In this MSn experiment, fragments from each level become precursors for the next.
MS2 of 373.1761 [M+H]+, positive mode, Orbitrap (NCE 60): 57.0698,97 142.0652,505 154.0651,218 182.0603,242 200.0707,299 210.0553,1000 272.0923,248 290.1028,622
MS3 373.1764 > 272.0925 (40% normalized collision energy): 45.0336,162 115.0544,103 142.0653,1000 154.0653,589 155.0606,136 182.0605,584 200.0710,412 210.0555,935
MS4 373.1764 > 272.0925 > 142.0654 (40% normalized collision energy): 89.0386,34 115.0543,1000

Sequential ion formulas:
C20H25N2O5+ -(C5H11NO)-> C15H14NO4+
{"formula": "C20H24N2O5", "smiles": "CC(C)CC(=O)NCCn1cc(C(=O)O)c(=O)cc1C(O)c1ccccc1"}
